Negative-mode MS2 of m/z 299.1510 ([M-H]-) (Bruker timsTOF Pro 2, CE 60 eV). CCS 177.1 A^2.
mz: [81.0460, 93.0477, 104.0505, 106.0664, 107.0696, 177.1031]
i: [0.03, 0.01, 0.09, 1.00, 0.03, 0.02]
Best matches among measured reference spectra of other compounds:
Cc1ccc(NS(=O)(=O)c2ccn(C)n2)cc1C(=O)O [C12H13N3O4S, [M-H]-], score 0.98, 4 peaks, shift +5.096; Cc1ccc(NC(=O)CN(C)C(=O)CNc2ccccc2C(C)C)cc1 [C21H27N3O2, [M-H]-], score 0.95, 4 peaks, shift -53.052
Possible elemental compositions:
C16H20N4O2 (-1.2 ppm), C9H17FN10O (+4.0 ppm), C13H21FN4O3 (-5.0 ppm), C10H22F2N4O4 (-8.8 ppm); 26 CHNOPSFCl formulas within 10 ppm
What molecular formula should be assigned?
C16H20N4O2
Resolved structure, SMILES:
Cc1ccc(NC(=O)CN(C)C(=O)Cn2ccnc2C)cc1
